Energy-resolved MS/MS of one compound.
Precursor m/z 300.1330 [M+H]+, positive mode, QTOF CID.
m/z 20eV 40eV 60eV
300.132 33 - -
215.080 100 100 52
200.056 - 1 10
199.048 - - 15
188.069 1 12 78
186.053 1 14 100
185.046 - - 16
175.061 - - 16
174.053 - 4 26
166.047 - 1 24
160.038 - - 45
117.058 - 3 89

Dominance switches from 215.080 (C10H10F3N2+) to 186.053 (C9H7F3N+) across the collision energy range.
1. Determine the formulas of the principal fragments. 215.080 C10H10F3N2+; 200.056 C9H7F3N2+; 199.048 C9H6F3N2+; 188.069 C9H9F3N+; 186.053 C9H7F3N+; 185.046 C9H6F3N+; 175.061 C8H8F3N+; 174.053 C8H7F3N+
2. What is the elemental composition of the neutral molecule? C14H16F3N3O
3. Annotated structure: C=CCNC(=O)CN1CCc2ncc(C(F)(F)F)cc2C1
